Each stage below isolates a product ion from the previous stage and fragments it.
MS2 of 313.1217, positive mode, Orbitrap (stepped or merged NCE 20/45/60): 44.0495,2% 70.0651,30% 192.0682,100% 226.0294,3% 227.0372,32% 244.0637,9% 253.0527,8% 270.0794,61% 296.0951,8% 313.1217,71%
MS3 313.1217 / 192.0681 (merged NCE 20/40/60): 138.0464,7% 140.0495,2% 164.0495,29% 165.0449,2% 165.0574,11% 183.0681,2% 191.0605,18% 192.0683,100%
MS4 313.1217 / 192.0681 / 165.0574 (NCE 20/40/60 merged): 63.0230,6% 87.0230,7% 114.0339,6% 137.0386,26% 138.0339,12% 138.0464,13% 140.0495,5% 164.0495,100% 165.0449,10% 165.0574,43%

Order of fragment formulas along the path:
C17H18ClN4+, minus C4H10ClN2 gives C13H8N2+, minus CHN gives C12H7N+
By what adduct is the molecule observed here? [M+H]+. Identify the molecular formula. C17H17ClN4. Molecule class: Organoheterocyclic compounds > Benzodiazepines > Dibenzodiazepines. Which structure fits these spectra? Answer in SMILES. c1ccc2c(c1)C(N1CCNCC1)=Nc1cc(Cl)ccc1N2. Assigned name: N-Desmethylclozapine.
